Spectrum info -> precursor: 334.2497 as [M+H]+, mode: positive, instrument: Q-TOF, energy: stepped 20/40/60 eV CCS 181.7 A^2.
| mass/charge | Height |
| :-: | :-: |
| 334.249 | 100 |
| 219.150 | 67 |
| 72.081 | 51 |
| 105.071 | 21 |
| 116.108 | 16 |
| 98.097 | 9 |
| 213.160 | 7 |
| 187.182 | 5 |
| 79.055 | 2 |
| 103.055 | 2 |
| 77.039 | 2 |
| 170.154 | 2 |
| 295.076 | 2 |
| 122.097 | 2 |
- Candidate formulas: C12H31N9S (+0.3 ppm), C19H31N3O2 (+2.4 ppm), C18H36ClNO2 (-3.1 ppm), C14H32ClN7 (+5.0 ppm), C16H35N3O2S (-7.7 ppm); 11 CHNOPSFCl formulas within 10 ppm
- Which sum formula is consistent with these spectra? C19H31N3O2
- Diagnostic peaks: 77.039 = phenyl
- What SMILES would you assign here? CC1CN(C(C)(C)CNC(=O)NCCc2ccccc2)CC(C)O1
